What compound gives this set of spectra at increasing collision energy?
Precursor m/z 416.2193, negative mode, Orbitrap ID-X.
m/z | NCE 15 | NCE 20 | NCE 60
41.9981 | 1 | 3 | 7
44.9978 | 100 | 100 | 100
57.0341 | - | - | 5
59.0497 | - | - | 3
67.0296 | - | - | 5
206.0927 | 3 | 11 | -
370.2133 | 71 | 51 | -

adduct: [M+HCOO]-
fragments: 370.2133 C21H28N3O3-, 206.0927 C10H12N3O2-
formula: C21H29N3O3
smiles: C(C1CC(O)C(NC(=O)Cc2ccccc2COC(C)C)C1)n1cccn1
